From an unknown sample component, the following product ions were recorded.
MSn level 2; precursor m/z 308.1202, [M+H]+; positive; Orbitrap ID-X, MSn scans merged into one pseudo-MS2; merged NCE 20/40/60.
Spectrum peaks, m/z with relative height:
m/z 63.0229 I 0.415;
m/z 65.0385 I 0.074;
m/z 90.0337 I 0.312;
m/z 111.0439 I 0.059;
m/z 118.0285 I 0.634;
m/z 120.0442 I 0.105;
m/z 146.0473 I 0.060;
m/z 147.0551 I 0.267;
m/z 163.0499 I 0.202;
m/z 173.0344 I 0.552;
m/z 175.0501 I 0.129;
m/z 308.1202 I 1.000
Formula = C15H15F2N3O2
Smiles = O=C(c1ccc2c(=O)[nH]cnc2c1)N1CCC(C(F)F)CC1
